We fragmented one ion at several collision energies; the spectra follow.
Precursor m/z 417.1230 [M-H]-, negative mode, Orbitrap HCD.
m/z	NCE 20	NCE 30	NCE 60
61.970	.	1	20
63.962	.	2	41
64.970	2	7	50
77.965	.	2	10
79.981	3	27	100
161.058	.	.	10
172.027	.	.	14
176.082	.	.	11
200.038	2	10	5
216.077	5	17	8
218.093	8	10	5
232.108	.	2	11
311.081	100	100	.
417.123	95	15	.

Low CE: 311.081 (C12H15N4O4S-) most intense. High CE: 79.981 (H2NO2S-) most intense.
FRAGMENTS	311.081 C12H15N4O4S-, 218.093 C11H12N3O2-, 216.077 C11H10N3O2-, 176.082 C9H10N3O-, 79.981 H2NO2S-, 77.965 NO2S-, 64.970 HO2S-, 63.962 O2S-
FORMULA	C19H22N4O5S
NAME	5-(4-{[(2-METHOXYPHENYL)METHYL]SULFAMOYL}-5-METHYLFURAN-2-YL)-N,N-DIMETHYL-1H-PYRAZOLE-4-CARBOXAMIDE
SMILES	c1cccc(OC)c1CNS(=O)(=O)c1cc(-c2[nH]ncc2C(=O)N(C)C)oc1C
